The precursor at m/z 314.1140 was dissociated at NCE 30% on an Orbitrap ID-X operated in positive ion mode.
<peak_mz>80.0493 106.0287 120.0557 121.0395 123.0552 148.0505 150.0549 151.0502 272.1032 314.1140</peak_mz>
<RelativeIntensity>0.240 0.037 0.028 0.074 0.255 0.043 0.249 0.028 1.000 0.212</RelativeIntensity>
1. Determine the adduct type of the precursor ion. [M+H]+
2. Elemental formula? C16H15N3O4
3. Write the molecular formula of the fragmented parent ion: C16H16N3O4+
4. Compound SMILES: COc1cc(C=NNC(=O)c2ccncc2)ccc1OC(C)=O
